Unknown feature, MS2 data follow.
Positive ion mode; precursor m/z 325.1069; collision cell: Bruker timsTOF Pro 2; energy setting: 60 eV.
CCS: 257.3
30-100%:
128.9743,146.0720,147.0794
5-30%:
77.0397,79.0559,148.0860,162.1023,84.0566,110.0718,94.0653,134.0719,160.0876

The [M+H]+ assignment implies a neutral mass of 325.1069 - 1.0073 = 324.0996 Da.
formula_candidates=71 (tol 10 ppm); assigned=C14H17ClN4O3; error=+2.2 ppm; rdbe=8
Key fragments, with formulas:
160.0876 C9H10N3+, loss of C5H8ClNO3
146.0720 C8H8N3+, loss of C6H10ClNO3
134.0719 C7H8N3+, loss of C7H10ClNO3
128.9743 C5H2ClO2+, loss of C9H16N4O
110.0718 C5H8N3+, loss of C9H10ClNO3
94.0653 C6H8N+, loss of C8H10ClN3O3
84.0566 C3H6N3+, loss of C11H12ClNO3
79.0559 C6H7+, loss of C8H11ClN4O3
77.0397 C6H5+, loss of C8H13ClN4O3
Name: 5-chloro-N-{[(1R,2R,4S)-2-hydroxy-4-(4-methyl-4H-1,2,4-triazol-3-yl)cyclopentyl]methyl}furan-2-carboxamide; Formula: C14H17ClN4O3; SMILES: Cn1cnnc1C1CC(O)C(CNC(=O)c2ccc(Cl)o2)C1
